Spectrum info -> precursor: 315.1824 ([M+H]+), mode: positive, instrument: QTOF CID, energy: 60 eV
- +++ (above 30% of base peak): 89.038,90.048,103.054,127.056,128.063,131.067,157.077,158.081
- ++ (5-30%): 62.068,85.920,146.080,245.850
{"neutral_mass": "314.1743", "fragments": "157.077 C10H9N2+, 90.048 C7H6+, 89.038 C7H5+", "formula": "C17H22N4O2", "smiles": "O=C(NCc1ccc(-n2cccn2)cc1)N1CCCC(CO)C1", "name": "3-(hydroxymethyl)-N-{[4-(1H-pyrazol-1-yl)phenyl]methyl}piperidine-1-carboxamide"}
